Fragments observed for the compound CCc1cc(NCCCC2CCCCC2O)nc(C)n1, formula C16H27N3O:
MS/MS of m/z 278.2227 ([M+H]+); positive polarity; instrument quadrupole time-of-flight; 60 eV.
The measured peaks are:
138.103	100
123.080	88
97.077	57
107.061	56
122.083	48
81.071	45
150.103	44
79.055	31
96.069	25
164.119	16
121.077	14
77.039	13
136.088	13
95.061	12
80.050	11
137.095	10
82.053	9
95.087	7
162.104	6
67.055	6
